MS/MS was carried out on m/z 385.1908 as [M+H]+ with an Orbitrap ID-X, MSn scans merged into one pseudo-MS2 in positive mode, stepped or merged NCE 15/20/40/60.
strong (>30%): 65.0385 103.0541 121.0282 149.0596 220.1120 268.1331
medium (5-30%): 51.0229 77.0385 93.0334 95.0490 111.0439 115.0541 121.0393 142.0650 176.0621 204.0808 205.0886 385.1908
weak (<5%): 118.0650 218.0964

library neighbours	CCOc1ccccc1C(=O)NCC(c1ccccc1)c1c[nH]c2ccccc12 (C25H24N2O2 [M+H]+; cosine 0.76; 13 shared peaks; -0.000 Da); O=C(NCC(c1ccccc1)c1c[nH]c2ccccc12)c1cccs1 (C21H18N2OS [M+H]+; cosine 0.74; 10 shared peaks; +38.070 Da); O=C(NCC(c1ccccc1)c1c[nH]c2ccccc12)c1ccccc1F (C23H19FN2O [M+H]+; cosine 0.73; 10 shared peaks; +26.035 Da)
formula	C25H24N2O2
fragments	220.1120 C16H14N+, 149.0596 C9H9O2+, 121.0282 C7H5O2+
groups	amide; benzene ring; indole
smiles	CCOc1ccc(C(=O)NCC(c2ccccc2)c2c[nH]c3ccccc23)cc1
